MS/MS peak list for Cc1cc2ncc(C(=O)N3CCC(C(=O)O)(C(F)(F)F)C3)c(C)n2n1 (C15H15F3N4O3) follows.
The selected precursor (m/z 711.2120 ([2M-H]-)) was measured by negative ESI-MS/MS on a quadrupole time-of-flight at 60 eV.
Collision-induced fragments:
146.072 [17.9] | 189.078 [2.4] |
199.062 [4.8] | 223.099 [7.0] |
224.083 [2.1] | 250.085 [2.3] |
251.094 [86.0] | 291.106 [100.0]
